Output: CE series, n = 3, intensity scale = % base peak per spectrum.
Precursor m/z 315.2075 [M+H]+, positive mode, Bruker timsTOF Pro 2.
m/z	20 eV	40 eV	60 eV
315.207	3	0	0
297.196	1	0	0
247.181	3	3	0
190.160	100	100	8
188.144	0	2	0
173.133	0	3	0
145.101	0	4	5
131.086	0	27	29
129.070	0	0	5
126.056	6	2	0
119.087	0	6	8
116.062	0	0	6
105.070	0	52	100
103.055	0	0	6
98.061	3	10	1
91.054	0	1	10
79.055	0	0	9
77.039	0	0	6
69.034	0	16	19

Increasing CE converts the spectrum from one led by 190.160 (C13H20N+) to one led by 105.070 (C8H9+).
fragments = 190.160 C13H20N+; 131.086 C10H11+; 105.070 C8H9+; 98.061 C5H8NO+; 69.034 C4H5O+
formula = C19H26N2O2
smiles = Cc1ccc(CC2CCCN(C(=O)CNC(=O)C3CC3)C2)cc1
name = N-(2-{3-[(4-methylphenyl)methyl]piperidin-1-yl}-2-oxoethyl)cyclopropanecarboxamide
